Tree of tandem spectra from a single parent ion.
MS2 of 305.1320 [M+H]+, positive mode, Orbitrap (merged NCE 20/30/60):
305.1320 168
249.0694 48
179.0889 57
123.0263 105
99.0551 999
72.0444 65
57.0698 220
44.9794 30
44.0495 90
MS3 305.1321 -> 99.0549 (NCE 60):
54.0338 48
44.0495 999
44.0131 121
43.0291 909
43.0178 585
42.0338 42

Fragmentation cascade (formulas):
C16H21N2O2S+ -(C12H14OS)-> C4H7N2O+
{"formula": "C16H20N2O2S", "smiles": "Cc1cc(NC(=O)CSc2ccc(C(C)(C)C)cc2)no1", "name": "2-[(4-tert-butylphenyl)sulfanyl]-N-(5-methyl-3-isoxazolyl)acetamide"}
